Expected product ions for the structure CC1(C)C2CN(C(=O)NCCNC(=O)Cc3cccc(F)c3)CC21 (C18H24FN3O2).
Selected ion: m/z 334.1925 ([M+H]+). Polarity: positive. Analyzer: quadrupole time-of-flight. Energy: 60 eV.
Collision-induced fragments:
(67.0540 7) = C5H7+
(69.0340 13) = C4H5O+
(81.0700 9) = C6H9+
(83.0292 7)
(87.0555 55) = C3H7N2O+
(95.0862 9) = C7H11+
(99.0555 17) = C4H7N2O+
(109.0452 100) = C7H6F+
Ion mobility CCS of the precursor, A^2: 187.3
